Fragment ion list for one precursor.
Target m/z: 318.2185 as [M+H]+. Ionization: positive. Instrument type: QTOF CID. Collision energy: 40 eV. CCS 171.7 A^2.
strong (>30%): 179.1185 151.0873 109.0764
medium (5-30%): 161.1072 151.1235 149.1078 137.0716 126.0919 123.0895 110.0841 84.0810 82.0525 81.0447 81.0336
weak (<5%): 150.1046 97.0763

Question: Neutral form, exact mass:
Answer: 317.2103
Question: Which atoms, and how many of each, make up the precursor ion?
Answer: C18H28N3O2+
Question: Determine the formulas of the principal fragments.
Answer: 179.1185 C10H15N2O+, 151.0873 C8H11N2O+, 109.0764 C6H9N2+
Question: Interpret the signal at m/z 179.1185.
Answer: C10H15N2O+
Question: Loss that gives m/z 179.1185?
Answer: C8H13NO
Question: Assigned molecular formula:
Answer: C18H27N3O2
Question: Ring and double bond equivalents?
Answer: 7
Question: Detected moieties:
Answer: secondary amine, furan, imidazole
Question: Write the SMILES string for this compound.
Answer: CCn1ccnc1C1OCCCC1NC(C)CCc1ccco1
